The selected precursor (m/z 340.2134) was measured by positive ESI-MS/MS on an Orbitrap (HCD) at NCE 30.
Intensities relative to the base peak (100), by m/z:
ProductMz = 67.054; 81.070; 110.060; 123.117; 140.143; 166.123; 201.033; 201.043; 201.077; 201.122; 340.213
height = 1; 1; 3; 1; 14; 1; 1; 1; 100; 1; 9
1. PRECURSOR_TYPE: [M+H]+
2. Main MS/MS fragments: 201.077 C10H9N4O+; 140.143 C9H18N+; 110.060 C6H8NO+
3. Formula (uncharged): C19H25N5O
4. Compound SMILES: CC1CCN(C(=O)Nc2cnn(Cc3ccccn3)c2)CC12CCC2
